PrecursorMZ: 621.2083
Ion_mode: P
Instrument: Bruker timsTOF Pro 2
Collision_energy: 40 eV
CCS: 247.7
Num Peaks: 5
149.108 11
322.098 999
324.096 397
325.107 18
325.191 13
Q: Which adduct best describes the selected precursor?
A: [2M+Na]+
Q: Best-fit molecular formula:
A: C15H19ClFNO2
